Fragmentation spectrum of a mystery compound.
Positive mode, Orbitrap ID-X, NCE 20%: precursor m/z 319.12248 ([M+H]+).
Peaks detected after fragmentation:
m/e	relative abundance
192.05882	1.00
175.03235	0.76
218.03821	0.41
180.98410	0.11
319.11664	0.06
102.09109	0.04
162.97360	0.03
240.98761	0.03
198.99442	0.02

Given [M+H]+, one obtains M = 319.12248 - 1.0073 = 318.1152 Da.
Tolerance 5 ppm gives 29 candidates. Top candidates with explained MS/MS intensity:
C9H17F3N4O5 +0.3 ppm, 92%
C15H18N4O2S +0.5 ppm, 92%
C10H21F2N2O5P -1.3 ppm, 92%
C14H20ClFN2O3 +1.7 ppm, 92%
Coverage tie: C15H18N4O2S and C9H17F3N4O5. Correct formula C15H18N4O2S, mass error +0.5 ppm, RDBE 9.
Working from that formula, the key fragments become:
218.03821 C10H8N3OS+, loss of C5H11NO
192.05882 C9H10N3S+, loss of C6H9NO2
175.03235 C9H7N2S+, loss of C6H12N2O2
102.09109 C5H12NO+, loss of C10H7N3OS
Confirmed: O=C(NCc1nccnc1-c1cccs1)NC1CCOCC1 (C15H18N4O2S).
